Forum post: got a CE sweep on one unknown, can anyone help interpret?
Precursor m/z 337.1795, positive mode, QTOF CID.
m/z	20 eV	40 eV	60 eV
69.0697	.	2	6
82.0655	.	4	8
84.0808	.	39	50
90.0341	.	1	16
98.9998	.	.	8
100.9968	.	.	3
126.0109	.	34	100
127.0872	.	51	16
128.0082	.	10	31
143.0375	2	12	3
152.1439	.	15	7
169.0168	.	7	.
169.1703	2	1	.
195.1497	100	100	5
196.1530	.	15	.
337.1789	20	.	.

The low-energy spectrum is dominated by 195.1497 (C11H19N2O+), the high-energy spectrum by 126.0109 (C6H5ClN+).
Ion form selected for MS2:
[M+H]+
Can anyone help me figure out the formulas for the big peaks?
195.1497 C11H19N2O+, 152.1439 C10H18N+, 143.0375 C6H8ClN2+, 127.0872 C6H11N2O+, 126.0109 C6H5ClN+, 90.0341 C6H4N+, 84.0808 C5H10N+
What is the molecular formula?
C17H25ClN4O
Best-matching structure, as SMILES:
O=C(NCc1ccc(Cl)cn1)NC1CCN(C2CCCC2)CC1
What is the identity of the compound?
3-[(5-chloropyridin-2-yl)methyl]-1-(1-cyclopentylpiperidin-4-yl)urea
